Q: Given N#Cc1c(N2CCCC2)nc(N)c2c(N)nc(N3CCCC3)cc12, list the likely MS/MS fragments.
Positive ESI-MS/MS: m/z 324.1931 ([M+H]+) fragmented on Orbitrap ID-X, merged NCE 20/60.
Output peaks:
70.065; 76 | 72.081; 94 | 238.109; 65 | 240.100; 81 | 253.120; 81 | 282.147; 227 | 307.168; 69 | 324.193; 999
